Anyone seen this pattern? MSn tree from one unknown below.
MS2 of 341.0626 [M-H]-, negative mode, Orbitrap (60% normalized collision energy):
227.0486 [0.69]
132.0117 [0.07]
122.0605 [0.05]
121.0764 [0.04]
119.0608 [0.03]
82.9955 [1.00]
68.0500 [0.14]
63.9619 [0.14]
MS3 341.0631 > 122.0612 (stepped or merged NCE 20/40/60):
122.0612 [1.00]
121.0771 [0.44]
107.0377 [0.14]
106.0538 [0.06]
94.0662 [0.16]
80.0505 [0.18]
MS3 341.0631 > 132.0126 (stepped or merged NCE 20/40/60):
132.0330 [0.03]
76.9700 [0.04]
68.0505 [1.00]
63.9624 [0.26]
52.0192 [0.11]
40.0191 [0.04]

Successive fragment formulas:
C14H17N2O4S2- -(C10H11NO2S)-> C4H6NO2S-
{"formula": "C14H18N2O4S2", "smiles": "Cc1noc(C)c1S(=O)(=O)NC1(c2cccs2)CCOCC1"}
